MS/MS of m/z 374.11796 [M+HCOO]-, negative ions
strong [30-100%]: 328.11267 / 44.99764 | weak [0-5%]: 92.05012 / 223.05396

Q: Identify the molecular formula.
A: C17H19N3O2S
Q: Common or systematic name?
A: N-(2-(pyridin-4-yl)ethyl)-6-((tetrahydrothiophen-3-yl)oxy)nicotinamide
Q: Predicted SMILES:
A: O=C(NCCc1ccncc1)c1ccc(OC2CCSC2)nc1
Q: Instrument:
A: Orbitrap ID-X
Q: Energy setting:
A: NCE 20
